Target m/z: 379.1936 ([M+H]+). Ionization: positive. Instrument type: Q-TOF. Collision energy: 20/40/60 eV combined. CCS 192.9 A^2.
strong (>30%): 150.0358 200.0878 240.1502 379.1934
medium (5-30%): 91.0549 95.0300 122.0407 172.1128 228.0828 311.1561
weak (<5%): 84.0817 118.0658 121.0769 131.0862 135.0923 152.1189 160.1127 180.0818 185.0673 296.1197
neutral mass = 378.1856
precursor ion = C22H24FN4O+
fragments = 311.1561 C19H20FN2O+; 228.0828 C14H11FNO+; 200.0878 C13H11FN+; 150.0358 C8H5FNO+; 122.0407 C7H5FN+
diagnostic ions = 84.0817 = tetrahydropyridinium (piperidine type)
formula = C22H23FN4O
rdbe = 13
groups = amide, tertiary amine, benzene ring, piperidine, pyrazole, aryl fluoride
smiles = c1cccc(C(C(=O)Nc2ccc(F)cc2)N2CCC(n3cccn3)CC2)c1
